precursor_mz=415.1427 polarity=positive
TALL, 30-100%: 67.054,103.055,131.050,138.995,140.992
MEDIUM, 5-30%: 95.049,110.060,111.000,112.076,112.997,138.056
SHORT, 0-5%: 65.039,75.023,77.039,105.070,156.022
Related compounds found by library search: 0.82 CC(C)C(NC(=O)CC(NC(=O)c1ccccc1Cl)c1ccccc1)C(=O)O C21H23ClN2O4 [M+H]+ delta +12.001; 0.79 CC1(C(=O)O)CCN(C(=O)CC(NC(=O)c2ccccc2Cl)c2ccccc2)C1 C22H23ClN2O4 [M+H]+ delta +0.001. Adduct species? [M+H]+. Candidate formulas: C15H28ClF4O4P (+1.1 ppm), C22H23ClN2O4 (+1.9 ppm), C23H24ClFN2S (+5.2 ppm), C22H24Cl2N4 (-5.7 ppm), C15H23Cl2F3N6 (+9.9 ppm); 190 CHNOPSFCl formulas within 10 ppm. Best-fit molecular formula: C22H23ClN2O4. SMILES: N(C(=O)c1ccccc1Cl)C(CC(=O)NC1CCC(C(=O)O)C1)c1ccccc1. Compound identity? rac-(1R,3S)-3-{3-[(2-chlorophenyl)formamido]-3-phenylpropanamido}cyclopentane-1-carboxylic acid. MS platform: Bruker timsTOF Pro 2. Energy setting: 60 eV. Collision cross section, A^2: 201.2.
